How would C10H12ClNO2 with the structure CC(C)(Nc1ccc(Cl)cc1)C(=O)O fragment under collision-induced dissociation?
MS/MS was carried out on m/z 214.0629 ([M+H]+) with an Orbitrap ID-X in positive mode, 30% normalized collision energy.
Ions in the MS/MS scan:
59.0488, 2%
93.0570, 6%
127.0180, 100%
128.0258, 35%
168.0574, 49%
